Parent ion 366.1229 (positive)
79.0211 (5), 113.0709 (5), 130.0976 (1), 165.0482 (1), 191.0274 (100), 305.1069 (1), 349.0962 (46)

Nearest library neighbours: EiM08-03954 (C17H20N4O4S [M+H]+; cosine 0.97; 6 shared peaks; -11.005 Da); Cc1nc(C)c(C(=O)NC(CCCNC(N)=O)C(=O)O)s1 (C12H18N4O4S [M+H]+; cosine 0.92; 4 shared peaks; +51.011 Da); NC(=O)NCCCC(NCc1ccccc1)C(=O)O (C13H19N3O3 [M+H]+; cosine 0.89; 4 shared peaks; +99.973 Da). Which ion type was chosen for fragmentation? [M+H]+. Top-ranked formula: C15H19N5O4S. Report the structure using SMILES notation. Cc1nc(-n2cccc2)sc1C(=O)NC(CCCNC(N)=O)C(=O)O. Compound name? EiM08-09953. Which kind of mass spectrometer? Orbitrap ID-X. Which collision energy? NCE 15.
